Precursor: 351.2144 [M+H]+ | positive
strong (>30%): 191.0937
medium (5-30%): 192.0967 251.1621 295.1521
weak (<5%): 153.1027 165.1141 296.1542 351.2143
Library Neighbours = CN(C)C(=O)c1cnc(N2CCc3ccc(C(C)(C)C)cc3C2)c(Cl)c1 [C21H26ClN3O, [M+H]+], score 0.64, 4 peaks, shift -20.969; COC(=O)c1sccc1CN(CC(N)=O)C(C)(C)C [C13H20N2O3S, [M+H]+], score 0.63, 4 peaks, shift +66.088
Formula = C16H26N6O3
Precursor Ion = C16H27N6O3+
Smiles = CC(C)(C)OC(=O)NCCNC(=O)C1=C(C)N(C)c2ncnn2C1C
Instrument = Bruker timsTOF Pro 2
Collision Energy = 20 eV
Ccs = 189.5
